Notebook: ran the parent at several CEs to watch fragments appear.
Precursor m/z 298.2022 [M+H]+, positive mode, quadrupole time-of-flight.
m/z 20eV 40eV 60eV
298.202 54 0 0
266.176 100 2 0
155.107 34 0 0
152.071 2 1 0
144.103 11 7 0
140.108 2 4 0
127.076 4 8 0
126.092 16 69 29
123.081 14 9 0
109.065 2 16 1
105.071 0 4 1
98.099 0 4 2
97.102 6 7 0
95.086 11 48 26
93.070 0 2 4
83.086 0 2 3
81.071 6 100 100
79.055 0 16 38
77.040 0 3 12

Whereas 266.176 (C15H24NO3+) is the most intense fragment under gentle conditions, 81.071 (C6H9+) prevails under harsh ones.
1. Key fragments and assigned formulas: 266.176 C15H24NO3+, 155.107 C9H15O2+, 144.103 C7H14NO2+, 126.092 C7H12NO+, 123.081 C8H11O+, 109.065 C7H9O+, 95.086 C7H11+, 81.071 C6H9+
2. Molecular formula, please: C16H27NO4
3. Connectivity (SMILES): C1(C(=O)O)CCC(NC(=O)CC2CCCC(OC)C2)CC1
